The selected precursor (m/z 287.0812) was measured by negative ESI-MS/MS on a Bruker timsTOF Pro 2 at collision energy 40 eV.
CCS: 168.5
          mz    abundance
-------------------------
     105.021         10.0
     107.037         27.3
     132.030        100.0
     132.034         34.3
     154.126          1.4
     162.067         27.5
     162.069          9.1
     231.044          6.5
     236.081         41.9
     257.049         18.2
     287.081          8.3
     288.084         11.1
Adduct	[M-H]-
Candidate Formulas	C11H9FN8O (+0.5 ppm), C13H13ClN6 (-1.9 ppm), C9H20O8S (+2.0 ppm), C10H13FN4O5 (+5.1 ppm), C11H12N8S (-7.2 ppm); 46 CHNOPSFCl formulas within 10 ppm
Formula	C13H13ClN6
Precursor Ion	C13H12ClN6-
Fragments	257.049 C12H8ClN5-, 236.081 C12H8N6-, 162.067 C6H6N6-, 132.030 C5H2N5-
Smiles	c1cc(CN(C)c2nc(N)nc3nc[nH]c23)ccc1Cl
